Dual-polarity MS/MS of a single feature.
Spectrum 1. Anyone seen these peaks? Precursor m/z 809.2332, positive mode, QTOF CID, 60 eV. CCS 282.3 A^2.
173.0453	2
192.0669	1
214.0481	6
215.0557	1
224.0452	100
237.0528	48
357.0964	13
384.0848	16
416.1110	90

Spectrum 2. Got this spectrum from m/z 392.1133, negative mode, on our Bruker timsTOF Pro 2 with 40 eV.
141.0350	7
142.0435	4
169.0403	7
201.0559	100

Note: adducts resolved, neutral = 393.1220 from 809.2332 as [2M+Na]+, 393.1206 from 392.1133 as [M-H]-.
{"formula": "C22H19NO6", "fragments": "from the [2M+Na]+ precursor, 416.1110 C22H19NNaO6+; 384.0848 C21H15NNaO5+; 237.0528 C13H10NaO3+; 214.0481 C10H9NNaO3+", "smiles": "COC(=O)c1ccc2ccccc2c1OCC(=O)Nc1ccc2c(c1)OCCO2", "name": "methyl 1-{[(2,3-dihydro-1,4-benzodioxin-6-yl)carbamoyl]methoxy}naphthalene-2-carboxylate"}
